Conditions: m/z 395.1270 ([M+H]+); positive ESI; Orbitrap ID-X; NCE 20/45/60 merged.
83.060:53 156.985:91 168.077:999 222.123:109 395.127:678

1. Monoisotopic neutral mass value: 394.1208
2. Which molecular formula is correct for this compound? C18H20ClFN4O3
3. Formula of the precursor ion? C18H21ClFN4O3+
4. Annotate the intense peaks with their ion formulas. 222.123 C11H16N3O2+, 168.077 C7H10N3O2+, 156.985 C7H3ClFO+, 83.060 C4H7N2+
5. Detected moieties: amide, benzene ring, piperidine, pyrimidine, aryl fluoride, aryl chloride
6. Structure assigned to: 3-chloro-N-[1-(1,3-dimethyl-2,4-dioxo-1,2,3,4-tetrahydropyrimidin-5-yl)piperidin-4-yl]-5-fluorobenzamide
7. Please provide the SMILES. Cn1cc(N2CCC(NC(=O)c3cc(F)cc(Cl)c3)CC2)c(=O)n(C)c1=O
